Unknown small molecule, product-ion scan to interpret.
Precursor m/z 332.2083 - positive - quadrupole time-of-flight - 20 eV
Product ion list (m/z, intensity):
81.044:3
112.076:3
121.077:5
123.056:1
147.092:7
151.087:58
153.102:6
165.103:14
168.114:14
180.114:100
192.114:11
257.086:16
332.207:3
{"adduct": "[M+H]+", "formula": "C17H25N5O2", "groups": "amide; pyrazole", "smiles": "CCn1nc(C)c(C(=O)NCC2CCCOC2c2cn[nH]c2)c1C"}
